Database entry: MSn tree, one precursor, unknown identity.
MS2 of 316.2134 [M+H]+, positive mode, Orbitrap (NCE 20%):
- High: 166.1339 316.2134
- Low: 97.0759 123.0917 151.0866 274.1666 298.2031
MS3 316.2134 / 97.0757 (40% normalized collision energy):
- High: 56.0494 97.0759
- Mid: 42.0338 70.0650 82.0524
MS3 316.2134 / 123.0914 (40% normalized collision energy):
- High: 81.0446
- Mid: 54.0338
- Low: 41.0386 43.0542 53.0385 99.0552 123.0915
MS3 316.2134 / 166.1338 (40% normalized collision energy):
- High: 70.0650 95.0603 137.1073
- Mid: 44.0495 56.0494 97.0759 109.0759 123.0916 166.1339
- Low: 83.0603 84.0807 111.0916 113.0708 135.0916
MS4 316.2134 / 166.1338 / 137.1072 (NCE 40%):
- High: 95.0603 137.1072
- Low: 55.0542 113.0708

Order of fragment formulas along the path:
C17H26N5O+, minus C12H17N3O gives C5H9N2+
C17H26N5O+, minus C10H15N3O gives C7H11N2+
C17H26N5O+, minus C8H10N2O gives C9H16N3+, minus CH3N gives C8H13N2+
{"formula": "C17H25N5O", "smiles": "CC(C)n1ccc(CC(=O)N2CCCC(c3ccnn3C)C2)n1"}
